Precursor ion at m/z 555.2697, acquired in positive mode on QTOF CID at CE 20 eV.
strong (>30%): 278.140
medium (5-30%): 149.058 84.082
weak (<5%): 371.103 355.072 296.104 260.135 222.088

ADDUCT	[2M+H]+
NEUTRAL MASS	277.1314
FORMULA	C15H19NO4
FRAGMENTS	278.140 C15H20NO4+, 149.058 C9H9O2+, 84.082 C5H10N+
GROUPS	carboxylic acid; amide; methoxy; benzene ring
SMILES	COCc1cccc(C(=O)N(C2CC2)C(C)C(=O)O)c1
